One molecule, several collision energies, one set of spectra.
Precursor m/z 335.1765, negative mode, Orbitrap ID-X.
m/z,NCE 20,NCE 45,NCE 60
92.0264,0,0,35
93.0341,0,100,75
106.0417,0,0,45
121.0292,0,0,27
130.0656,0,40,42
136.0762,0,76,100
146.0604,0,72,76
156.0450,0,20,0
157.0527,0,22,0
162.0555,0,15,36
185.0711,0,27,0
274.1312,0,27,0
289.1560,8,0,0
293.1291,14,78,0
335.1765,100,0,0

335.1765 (C21H23N2O2-) dominates at low energy and 136.0762 (C8H10NO-) at high energy.
Question: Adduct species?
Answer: [M-H]-
Question: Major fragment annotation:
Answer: 293.1291 C18H17N2O2-; 185.0711 C11H9N2O-; 162.0555 C9H8NO2-; 157.0527 C10H7NO-; 156.0450 C10H6NO-; 146.0604 C9H8NO-; 136.0762 C8H10NO-; 130.0656 C9H8N-
Question: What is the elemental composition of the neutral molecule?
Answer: C21H24N2O2
Question: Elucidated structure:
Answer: CC(C)Oc1cccc(CN(C)C(=O)Cc2c[nH]c3ccccc23)c1
